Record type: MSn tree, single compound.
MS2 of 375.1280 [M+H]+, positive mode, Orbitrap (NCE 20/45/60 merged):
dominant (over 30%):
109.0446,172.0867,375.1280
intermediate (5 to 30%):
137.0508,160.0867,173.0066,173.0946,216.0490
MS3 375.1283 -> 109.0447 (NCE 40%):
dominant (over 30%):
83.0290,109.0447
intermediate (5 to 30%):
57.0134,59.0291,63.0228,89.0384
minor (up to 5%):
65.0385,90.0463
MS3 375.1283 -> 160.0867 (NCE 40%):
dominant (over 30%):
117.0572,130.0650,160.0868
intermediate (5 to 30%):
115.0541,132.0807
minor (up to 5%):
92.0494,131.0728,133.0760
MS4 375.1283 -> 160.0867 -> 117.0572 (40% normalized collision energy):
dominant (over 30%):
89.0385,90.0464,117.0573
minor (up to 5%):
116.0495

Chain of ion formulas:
C18H20FN4O2S+ -(C11H14N4O2S)-> C7H6F+
C18H20FN4O2S+ -(C9H10FNO2S)-> C9H10N3+ -(CH3N2)-> C8H7N+
- Give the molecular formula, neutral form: C18H19FN4O2S
- Propose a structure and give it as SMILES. Cc1cc(F)ccc1S(=O)(=O)NCCn1nc(-c2cccnc2)cc1C
